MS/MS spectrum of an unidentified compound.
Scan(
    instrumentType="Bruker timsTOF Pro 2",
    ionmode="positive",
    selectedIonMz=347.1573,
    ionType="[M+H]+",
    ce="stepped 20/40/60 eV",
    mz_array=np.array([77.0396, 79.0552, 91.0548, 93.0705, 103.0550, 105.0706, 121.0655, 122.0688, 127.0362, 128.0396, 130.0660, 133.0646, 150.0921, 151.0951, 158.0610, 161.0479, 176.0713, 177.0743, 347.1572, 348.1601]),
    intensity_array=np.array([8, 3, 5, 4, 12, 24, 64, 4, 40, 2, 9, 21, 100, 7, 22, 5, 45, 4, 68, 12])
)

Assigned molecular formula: C19H20F2N2O2. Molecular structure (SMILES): N1(C(=O)NC(C)Cc2c(F)cccc2F)CCc2ccc(O)cc2C1.
